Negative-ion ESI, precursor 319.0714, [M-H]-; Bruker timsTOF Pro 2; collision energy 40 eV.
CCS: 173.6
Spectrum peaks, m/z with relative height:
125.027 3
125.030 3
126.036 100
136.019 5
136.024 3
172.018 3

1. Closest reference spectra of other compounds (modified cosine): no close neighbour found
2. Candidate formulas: C13H13ClN6O2 (-0.5 ppm), C13H12F4N2O3 (+0.8 ppm), C17H15F2O2P (+2.8 ppm), C8H15F3N4O4S (+6.5 ppm), C9H19Cl2FN4O3 (-9.8 ppm); 81 CHNOPSFCl formulas within 10 ppm
3. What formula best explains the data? C13H12F4N2O3
4. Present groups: amide; lactam; phenol; benzene ring; trifluoromethyl; aryl fluoride
5. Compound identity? N-(5-fluoro-2-hydroxyphenyl)-5-oxo-1-(2,2,2-trifluoroethyl)pyrrolidine-3-carboxamide
6. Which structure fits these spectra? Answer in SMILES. O=C(Nc1cc(F)ccc1O)C1CC(=O)N(CC(F)(F)F)C1
